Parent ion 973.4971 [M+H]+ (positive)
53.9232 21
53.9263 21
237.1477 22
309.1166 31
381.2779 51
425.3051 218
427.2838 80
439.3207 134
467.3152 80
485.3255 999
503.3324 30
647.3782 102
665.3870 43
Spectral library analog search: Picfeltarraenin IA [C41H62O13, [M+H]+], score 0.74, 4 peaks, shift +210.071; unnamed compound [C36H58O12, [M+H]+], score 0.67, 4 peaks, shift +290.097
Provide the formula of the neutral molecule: C48H76O20
Formula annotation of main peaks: 665.3870 C36H57O11+; 647.3782 C36H55O10+; 485.3255 C30H45O5+; 467.3152 C30H43O4+; 439.3207 C29H43O3+; 309.1166 C12H21O9+
From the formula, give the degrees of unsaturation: 11
Which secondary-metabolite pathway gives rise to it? Terpenoids > Triterpenoids
What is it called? Isochiisanoside
Deduced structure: C12C(C(=C)C)CCC1(C(=O)OC1OC(COC3OC(CO)C(OC4OC(C)C(O)C(O)C4O)C(O)C3O)C(O)C(O)C1O)CCC1(C)C2CC(O)C2C3(C)C(CC(=O)O)OC(C)(C)C3CCC21C
Typical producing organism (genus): Eleutherococcus
Instrument: Orbitrap ID-X
Collision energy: 15% (normalized)
